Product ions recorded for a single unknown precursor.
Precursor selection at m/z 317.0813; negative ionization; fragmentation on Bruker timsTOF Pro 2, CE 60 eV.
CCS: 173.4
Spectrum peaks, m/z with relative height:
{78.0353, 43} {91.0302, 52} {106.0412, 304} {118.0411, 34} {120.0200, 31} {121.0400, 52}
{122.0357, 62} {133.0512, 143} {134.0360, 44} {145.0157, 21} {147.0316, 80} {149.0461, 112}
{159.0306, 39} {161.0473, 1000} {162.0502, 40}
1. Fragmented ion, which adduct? [M-H]-
2. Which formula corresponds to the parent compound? C15H15ClN4O2
3. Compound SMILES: COC(CNc1ncnc2onc(C)c12)c1ccc(Cl)cc1
4. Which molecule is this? N-[2-(4-chlorophenyl)-2-methoxyethyl]-3-methyl-[1,2]oxazolo[5,4-d]pyrimidin-4-amine
